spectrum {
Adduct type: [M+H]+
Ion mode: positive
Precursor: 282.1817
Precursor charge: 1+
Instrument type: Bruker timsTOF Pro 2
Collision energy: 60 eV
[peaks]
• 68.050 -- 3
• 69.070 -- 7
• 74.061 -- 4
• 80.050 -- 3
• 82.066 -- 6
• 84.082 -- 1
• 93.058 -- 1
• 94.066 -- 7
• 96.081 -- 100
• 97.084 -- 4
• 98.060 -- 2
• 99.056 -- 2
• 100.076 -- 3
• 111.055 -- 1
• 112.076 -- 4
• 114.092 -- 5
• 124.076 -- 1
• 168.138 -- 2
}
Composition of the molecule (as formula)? C14H23N3O3. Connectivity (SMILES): C1CC(OCCN2CC(O)C(Oc3cnn(C)c3)C2)C1.
